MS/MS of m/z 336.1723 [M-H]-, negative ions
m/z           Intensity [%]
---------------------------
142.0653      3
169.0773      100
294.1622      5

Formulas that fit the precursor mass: C12H25ClFN7O (+0.8 ppm), C20H23N3O2 (+1.6 ppm), C10H21F2N9O2 (+2.8 ppm), C18H28NO3P (-3.3 ppm), C13H28FN5S2 (+7.6 ppm); 29 CHNOPSFCl formulas within 10 ppm. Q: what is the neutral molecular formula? C20H23N3O2. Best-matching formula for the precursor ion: C20H22N3O2-. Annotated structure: CC(=O)NC1(C(=O)Nc2ccc(-c3ccccc3)cn2)CCCCC1. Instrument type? Bruker timsTOF Pro 2. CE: 40 eV. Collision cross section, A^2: 193.1.
